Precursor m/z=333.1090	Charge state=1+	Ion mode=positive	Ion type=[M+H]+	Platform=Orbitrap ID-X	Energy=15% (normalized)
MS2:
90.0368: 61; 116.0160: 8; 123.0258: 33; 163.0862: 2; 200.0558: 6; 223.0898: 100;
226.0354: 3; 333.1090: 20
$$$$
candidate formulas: C17H20N2OS2 (+0.1 ppm), C22H14F2O (+1.4 ppm), C19H15F3O2 (-2.1 ppm), C12H12F4N6O (+2.6 ppm), C14H13FN6O3 (-4.8 ppm); 39 CHNOPSFCl formulas within 5 ppm
formula: C17H20N2OS2
groups: urea, thioether, benzene ring, thiophene
smiles: Cc1ccccc1NC(=O)N1CCSC(c2cccs2)CC1
